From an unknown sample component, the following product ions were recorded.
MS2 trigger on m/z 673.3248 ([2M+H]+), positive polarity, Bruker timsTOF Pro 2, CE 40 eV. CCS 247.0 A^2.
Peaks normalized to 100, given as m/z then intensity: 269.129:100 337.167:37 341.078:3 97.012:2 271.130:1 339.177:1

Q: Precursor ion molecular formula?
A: C38H41N8O4+
Q: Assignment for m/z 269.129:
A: C16H17N2O2+
Q: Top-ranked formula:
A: C19H20N4O2
Q: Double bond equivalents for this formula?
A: 12
Q: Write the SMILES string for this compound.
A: Cc1cccc(-c2ccc(C(=O)NC(C)Cn3ccnc3)c(=O)[nH]2)c1
